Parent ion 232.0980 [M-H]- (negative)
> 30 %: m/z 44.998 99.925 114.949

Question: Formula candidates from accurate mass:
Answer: C13H15NO3 (+0.4 ppm), C6H15N7OS (-2.6 ppm), C8H16ClN5O (+4.0 ppm), C10H16FNO4 (-4.5 ppm); 6 CHNOPSFCl formulas within 5 ppm
Question: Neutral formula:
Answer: C13H15NO3
Question: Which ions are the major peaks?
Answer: 44.998 CHO2-
Question: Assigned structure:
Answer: CC(c1ccccc1)N1CC(C(=O)O)CC1=O
Question: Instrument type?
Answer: Orbitrap ID-X
Question: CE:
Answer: 60% (normalized)
